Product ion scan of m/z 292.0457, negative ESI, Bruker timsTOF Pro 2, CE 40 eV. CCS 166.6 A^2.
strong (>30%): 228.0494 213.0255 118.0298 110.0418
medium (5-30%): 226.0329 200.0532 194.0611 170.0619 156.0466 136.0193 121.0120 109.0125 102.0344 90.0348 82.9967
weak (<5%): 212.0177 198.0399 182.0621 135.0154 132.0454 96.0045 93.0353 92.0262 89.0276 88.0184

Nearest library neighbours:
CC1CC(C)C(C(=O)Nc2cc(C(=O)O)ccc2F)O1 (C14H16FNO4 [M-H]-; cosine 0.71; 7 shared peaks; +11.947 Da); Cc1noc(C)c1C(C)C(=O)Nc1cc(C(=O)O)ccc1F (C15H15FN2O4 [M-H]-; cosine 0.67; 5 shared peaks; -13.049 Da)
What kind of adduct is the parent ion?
[M-H]-
Candidate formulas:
C14H12FNO3S (+2.7 ppm), C15H5F2N5 (+5.7 ppm), C7H12F4N3O3P (-7.7 ppm); 50 CHNOPSFCl formulas within 10 ppm
What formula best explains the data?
C14H12FNO3S
Can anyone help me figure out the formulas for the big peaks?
228.0494 C13H10NOS-; 213.0255 C12H7NOS-; 118.0298 C7H4NO-; 110.0418 C6H5FN-; 90.0348 C6H4N-
Please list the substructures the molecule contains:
carboxylic acid, amide, benzene ring, thiophene, aryl fluoride
What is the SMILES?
CC(C(=O)Nc1cc(C(=O)O)ccc1F)c1ccsc1
